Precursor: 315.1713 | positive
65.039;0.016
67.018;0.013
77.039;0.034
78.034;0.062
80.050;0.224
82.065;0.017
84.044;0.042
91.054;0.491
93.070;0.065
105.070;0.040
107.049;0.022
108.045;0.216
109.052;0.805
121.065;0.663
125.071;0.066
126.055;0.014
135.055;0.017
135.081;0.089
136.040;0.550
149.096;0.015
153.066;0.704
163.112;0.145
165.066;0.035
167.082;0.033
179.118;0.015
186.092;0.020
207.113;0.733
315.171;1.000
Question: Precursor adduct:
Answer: [M+H]+
Question: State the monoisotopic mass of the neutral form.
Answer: 314.1630
Question: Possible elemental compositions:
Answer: C15H29ClF2S (-2.0 ppm), C18H22N2O3 (+3.1 ppm), C18H22F4 (-5.5 ppm), C14H26F3O2P (+5.6 ppm), C23H22O (-9.7 ppm); 36 CHNOPSFCl formulas within 10 ppm
Question: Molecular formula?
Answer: C18H22N2O3
Question: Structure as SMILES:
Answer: COc1ccccc1C(C)(C)CNC(=O)c1ccn(C)c(=O)c1
Question: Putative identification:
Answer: N-[2-(2-methoxyphenyl)-2-methylpropyl]-1-methyl-2-oxo-1,2-dihydropyridine-4-carboxamide
Question: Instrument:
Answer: Bruker timsTOF Pro 2
Question: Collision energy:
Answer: stepped 20/40/60 eV
Question: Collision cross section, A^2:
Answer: 175.8
